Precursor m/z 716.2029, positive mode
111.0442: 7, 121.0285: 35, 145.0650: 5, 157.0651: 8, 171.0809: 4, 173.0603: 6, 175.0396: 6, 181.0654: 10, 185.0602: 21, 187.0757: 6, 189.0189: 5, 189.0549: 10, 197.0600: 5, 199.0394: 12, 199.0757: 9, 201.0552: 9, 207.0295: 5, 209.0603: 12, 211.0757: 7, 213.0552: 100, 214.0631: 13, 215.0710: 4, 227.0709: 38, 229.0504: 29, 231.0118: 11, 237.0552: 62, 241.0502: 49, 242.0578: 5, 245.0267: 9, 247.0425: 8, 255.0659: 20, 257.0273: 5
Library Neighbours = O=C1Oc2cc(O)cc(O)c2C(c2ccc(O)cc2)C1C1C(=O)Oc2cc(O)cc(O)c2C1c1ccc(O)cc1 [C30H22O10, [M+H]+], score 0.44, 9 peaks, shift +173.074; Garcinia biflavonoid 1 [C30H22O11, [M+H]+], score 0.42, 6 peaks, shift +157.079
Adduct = [M+NH4]+
Formula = C34H34O14S
Class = Organoheterocyclic compounds > Naphthopyrans > Naphthopyranones
Smiles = COC(=O)CC1CC2(SC34CC(CC(=O)OC)OC(C)C3(O)C(=O)c3c(O)cccc3C4=O)C(=O)c3cccc(O)c3C(=O)C2(O)C(C)O1
Name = (-)-BE-52440A
Instrument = Orbitrap ID-X
Collision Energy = NCE 60%
